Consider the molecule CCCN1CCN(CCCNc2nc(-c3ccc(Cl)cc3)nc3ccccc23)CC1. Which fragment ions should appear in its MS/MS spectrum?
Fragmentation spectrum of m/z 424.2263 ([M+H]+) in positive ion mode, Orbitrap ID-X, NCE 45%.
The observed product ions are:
70.065 (rel. int. 4)[C4H8N+] 98.096 (rel. int. 7)[C6H12N+] 99.092 (rel. int. 3)[C5H11N2+] 141.139 (rel. int. 20)[C8H17N2+] 167.154 (rel. int. 7)[C10H19N2+] 169.170 (rel. int. 31)[C10H21N2+] 241.053 (rel. int. 17)[C14H10ClN2+] 268.064 (rel. int. 14)[C15H11ClN3+] 296.095 (rel. int. 100)[C17H15ClN3+]
